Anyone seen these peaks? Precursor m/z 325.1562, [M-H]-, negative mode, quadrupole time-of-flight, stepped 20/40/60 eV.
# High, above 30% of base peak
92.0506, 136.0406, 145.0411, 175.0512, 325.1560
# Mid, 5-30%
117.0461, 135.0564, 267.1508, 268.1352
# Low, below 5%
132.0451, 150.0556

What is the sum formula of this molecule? C19H22N2O3
Annotated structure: CCC(CNC(=O)c1ccccc1OCC(N)=O)c1ccccc1
